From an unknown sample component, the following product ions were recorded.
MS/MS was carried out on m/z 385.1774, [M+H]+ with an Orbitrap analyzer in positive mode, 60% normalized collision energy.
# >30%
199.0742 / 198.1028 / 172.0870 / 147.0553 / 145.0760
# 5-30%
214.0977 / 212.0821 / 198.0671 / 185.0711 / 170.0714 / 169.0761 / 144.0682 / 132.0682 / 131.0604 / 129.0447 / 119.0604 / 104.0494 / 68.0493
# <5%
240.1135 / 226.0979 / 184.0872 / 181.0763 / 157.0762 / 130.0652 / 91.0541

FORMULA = C22H20N6O
SMILES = O=c1cc(N2CCN(c3cnc4ccccc4n3)CC2)c(-c2ccccc2)n[nH]1
